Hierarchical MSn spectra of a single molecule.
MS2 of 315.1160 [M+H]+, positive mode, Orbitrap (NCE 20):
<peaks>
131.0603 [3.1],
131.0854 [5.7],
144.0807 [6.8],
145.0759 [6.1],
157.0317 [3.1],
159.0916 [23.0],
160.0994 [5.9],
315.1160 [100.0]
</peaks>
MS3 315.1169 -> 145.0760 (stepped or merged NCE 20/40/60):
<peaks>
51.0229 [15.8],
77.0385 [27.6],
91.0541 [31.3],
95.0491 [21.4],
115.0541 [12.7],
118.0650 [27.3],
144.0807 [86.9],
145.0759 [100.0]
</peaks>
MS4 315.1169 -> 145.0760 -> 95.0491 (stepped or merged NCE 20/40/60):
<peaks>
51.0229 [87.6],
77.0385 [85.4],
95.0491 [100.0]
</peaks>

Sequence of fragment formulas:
C17H19N2O2S+ -(C8H10O2S)-> C9H9N2+
Formula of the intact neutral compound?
C17H18N2O2S
Assigned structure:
Cc1ccc(S(=O)(=O)NN=C(c2ccccc2)C2CC2)cc1
